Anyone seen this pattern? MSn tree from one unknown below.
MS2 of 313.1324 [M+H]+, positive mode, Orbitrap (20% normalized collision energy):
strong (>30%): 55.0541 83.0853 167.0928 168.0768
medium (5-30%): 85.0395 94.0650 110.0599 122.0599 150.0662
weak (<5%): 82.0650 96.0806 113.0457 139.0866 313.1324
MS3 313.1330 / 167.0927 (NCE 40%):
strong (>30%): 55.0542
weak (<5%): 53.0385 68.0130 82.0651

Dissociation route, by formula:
C13H21N4O3S+, minus C6H10O2S gives C7H11N4O+
1. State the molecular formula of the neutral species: C13H20N4O3S
2. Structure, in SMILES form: O=C(NS(=O)(=O)C1CCCCC1)c1cn(CC2CC2)nn1
